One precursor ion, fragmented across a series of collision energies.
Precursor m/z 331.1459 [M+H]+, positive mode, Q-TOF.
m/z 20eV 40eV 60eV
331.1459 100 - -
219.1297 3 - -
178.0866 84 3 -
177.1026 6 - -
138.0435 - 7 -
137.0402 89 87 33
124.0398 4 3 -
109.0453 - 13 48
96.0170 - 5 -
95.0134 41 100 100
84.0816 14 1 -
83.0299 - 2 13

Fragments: 178.0866 C10H12NO2+, 137.0402 C8H6FO+, 109.0453 C7H6F+, 84.0816 C5H10N+
Formula: C18H19FN2O3
Smiles: c1(C(=O)NC2CCN(C(=O)c3ccoc3)CC2)cc(C)ccc1F
